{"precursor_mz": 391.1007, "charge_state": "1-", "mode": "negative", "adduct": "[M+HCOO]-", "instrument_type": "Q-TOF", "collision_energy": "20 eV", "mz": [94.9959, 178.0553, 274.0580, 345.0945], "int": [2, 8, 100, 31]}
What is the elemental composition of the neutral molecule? C14H22N2O4S2
Precursor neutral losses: CH2O2 (formic acid from the adduct) to 345.0945
Write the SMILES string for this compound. CC(=O)NCCc1ccc(S(=O)(=O)N2CC(OC(C)C)C2)s1
